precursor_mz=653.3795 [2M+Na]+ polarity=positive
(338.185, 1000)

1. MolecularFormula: C18H25N3O2
2. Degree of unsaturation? 8
3. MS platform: Bruker timsTOF Pro 2
4. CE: 40 eV
5. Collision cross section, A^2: 264.9
